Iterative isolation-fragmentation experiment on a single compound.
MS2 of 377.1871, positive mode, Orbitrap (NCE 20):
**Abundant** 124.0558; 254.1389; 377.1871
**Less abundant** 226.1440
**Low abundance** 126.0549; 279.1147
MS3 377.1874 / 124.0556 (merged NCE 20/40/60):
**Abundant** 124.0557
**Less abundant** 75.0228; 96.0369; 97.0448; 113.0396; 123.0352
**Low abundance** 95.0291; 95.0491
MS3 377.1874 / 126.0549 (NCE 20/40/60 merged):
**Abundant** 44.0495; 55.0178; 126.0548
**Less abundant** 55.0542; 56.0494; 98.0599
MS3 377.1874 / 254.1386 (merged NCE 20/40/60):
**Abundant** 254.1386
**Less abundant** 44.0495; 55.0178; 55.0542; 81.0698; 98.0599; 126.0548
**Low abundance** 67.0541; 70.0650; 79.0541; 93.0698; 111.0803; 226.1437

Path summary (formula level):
C20H26FN2O4+, minus C13H19NO4 gives C7H7FN+
C20H26FN2O4+, minus C14H18FNO2 gives C6H8NO2+
C20H26FN2O4+, minus C7H6FN gives C13H20NO4+
adduct	[M+H]+
formula	C20H25FN2O4
smiles	O=C(C1CC(=O)N(c2ccc(F)cc2)C1)N1CCOCC2(CCOCC2)C1
